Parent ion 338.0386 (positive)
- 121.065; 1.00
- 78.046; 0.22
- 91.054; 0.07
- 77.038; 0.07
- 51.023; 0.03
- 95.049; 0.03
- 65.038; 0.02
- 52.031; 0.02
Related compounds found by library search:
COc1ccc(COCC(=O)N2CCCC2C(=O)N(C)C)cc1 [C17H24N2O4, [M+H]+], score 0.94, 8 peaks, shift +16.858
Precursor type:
[M+H]+
neutral_monoisotopic_mass:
337.0314
Suggest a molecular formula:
C15H16BrNO3
Identify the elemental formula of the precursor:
C15H17BrNO3+
Top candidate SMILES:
c1cc(COc2cc(OCC)c(Br)cn2)ccc1OC
Instrument:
Orbitrap ID-X, MSn scans merged into one pseudo-MS2
Energy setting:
stepped or merged NCE 20/30/40/60
